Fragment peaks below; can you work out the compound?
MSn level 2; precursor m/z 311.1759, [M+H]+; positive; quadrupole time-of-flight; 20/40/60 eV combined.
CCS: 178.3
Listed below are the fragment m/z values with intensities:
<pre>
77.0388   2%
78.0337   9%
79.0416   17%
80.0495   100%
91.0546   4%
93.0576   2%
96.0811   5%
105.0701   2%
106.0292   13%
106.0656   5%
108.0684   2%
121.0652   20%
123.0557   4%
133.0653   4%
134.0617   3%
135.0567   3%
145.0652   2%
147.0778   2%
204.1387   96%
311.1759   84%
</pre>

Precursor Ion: C19H23N2O2+
Fragments: 204.1387 C13H18NO+; 121.0652 C8H9O+; 80.0495 C5H6N+
Diagnostic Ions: 91.0546 = benzyl/tropylium
Formula: C19H22N2O2
Groups: amide; methoxy; benzene ring; pyridine
Name: 2-(4-methoxyphenyl)-1-(pyridine-4-carbonyl)azepane
Smiles: COc1ccc(C2CCCCCN2C(=O)c2ccncc2)cc1
